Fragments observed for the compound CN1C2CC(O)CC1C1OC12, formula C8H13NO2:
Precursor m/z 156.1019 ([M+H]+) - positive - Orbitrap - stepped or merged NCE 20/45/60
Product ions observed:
>30%	156.1018 [C8H14NO2+]
5-30%	84.0804 [C5H10N+] 42.0337 [C2H4N+] 44.0493 [C2H6N+] 55.0540 [C4H7+] 98.0597 [C5H8NO+]
<5%	83.0488 [C5H7O+] 45.0333 [C2H5O+] 73.0281 59.0362
